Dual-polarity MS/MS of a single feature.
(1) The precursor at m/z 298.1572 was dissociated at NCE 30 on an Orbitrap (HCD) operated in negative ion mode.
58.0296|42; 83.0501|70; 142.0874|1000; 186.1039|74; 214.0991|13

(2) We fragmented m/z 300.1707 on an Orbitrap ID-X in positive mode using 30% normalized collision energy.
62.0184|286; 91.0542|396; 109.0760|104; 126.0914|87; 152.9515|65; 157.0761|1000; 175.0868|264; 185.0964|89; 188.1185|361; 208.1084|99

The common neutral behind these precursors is 299.1645 from 298.1572 as [M-H]-; 299.1634 from 300.1707 as [M+H]+.
Chemical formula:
C17H21N3O2
Peak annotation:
from the [M-H]- precursor, 186.1039 C11H12N3-, 142.0874 C7H12NO2-, 83.0501 C5H7O-, 58.0296 C2H4NO-
Which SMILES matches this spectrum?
CN(Cc1cc(-c2ccccc2)n[nH]1)C(=O)C1(O)CCCC1
